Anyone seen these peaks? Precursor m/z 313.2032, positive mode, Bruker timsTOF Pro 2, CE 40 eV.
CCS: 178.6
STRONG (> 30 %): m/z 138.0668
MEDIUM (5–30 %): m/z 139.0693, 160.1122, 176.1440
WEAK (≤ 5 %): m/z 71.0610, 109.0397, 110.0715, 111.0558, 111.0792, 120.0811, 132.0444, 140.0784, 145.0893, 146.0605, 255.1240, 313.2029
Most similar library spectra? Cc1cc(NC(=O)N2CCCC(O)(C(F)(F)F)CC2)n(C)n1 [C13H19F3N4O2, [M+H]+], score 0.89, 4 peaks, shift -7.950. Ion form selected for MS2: [M+H]+. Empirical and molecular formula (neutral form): C18H24N4O. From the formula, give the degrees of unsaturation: 9. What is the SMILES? c1(C)nn(C)c(N)c1C(=O)N1CC(C(C)(C)C)c2ccccc21.
